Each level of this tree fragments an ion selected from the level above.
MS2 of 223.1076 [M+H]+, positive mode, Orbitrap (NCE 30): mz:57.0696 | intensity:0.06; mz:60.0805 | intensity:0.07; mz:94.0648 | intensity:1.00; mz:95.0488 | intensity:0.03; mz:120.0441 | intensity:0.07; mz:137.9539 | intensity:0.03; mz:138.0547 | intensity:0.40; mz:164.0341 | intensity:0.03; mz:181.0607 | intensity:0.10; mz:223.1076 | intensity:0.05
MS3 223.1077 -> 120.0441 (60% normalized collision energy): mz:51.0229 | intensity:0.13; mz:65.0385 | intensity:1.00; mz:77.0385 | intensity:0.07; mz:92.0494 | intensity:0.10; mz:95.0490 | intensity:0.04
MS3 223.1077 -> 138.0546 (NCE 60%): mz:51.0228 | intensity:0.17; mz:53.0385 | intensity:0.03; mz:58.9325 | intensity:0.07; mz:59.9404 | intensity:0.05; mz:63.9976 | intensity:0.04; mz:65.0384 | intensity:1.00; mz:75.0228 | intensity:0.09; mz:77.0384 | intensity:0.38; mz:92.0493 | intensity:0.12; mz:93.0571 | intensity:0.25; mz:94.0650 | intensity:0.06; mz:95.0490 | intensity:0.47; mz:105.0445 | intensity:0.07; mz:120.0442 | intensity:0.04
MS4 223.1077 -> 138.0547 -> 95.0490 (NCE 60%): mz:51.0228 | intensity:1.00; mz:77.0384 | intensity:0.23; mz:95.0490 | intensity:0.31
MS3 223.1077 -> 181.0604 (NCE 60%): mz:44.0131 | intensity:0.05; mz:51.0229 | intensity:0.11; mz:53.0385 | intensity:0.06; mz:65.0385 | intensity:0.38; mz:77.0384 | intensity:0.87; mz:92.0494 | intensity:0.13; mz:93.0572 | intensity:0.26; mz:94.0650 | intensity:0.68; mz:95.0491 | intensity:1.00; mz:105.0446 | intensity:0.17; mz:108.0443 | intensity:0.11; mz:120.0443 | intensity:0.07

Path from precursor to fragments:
C11H15N2O3+ -(C4H9NO2)-> C7H6NO+
C11H15N2O3+ -(C4H7NO)-> C7H8NO2+ -(CHNO)-> C6H7O+
C11H15N2O3+ -(C3H6)-> C8H9N2O3+
Give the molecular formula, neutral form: C11H14N2O3. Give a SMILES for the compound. CC(C)NC(=O)Nc1ccc(C(=O)O)cc1.
